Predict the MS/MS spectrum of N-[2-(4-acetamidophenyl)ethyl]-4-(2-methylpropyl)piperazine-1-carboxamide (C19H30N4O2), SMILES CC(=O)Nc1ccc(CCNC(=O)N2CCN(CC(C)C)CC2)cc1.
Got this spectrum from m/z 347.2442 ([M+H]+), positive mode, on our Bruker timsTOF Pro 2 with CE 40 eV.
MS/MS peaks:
87.0925 (14)
100.1128 (4)
141.1393 (3)
143.1549 (100)
